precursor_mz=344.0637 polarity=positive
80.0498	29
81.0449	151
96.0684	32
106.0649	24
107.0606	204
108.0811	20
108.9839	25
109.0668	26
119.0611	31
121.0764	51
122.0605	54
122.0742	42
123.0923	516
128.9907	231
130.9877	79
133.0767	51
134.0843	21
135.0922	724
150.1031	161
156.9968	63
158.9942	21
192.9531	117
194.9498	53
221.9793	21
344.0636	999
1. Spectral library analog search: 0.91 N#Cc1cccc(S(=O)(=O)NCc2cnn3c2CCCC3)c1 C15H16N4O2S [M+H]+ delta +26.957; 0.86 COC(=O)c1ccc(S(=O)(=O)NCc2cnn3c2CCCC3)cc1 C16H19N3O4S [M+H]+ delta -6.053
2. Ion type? [M+H]+
3. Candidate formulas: C17H8F3N3O2 (-1.3 ppm), C14H15ClFN3O2S (+2.0 ppm), C13H13NO10 (+7.2 ppm), C13H14ClF4NO3 (-9.9 ppm); 103 CHNOPSFCl formulas within 10 ppm
4. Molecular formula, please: C14H15ClFN3O2S
5. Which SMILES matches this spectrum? O=S(=O)(NCc1cnn2c1CCCC2)c1cc(F)ccc1Cl
6. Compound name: 2-chloro-5-fluoro-N-({4H,5H,6H,7H-pyrazolo[1,5-a]pyridin-3-yl}methyl)benzene-1-sulfonamide
7. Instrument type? Bruker timsTOF Pro 2
8. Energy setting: stepped 20/40/60 eV
9. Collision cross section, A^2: 175.5
